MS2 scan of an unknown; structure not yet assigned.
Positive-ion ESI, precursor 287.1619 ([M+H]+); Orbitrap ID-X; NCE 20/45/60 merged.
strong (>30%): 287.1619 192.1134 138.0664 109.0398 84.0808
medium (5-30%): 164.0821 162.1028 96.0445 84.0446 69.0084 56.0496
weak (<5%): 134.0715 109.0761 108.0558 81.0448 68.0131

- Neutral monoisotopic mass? 286.1542
- Any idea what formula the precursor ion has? C14H19N6O+
- For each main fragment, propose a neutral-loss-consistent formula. 192.1134 C10H14N3O+, 164.0821 C8H10N3O+, 162.1028 C9H12N3+, 138.0664 C6H8N3O+, 134.0715 C7H8N3+, 109.0398 C5H5N2O+, 84.0808 C5H10N+, 56.0496 C3H6N+
- Formula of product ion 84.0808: C5H10N+
- m/z 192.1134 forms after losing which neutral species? C4H5N3
- Marker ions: 84.0808 = tetrahydropyridinium (piperidine type)
- What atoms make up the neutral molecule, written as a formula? C14H18N6O
- Degrees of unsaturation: 9
- Groups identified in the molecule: aniline nitrogen, piperidine, pyrimidine
- Which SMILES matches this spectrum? Cc1cc(=O)[nH]c(N2CCCC(Nc3cnccn3)C2)n1
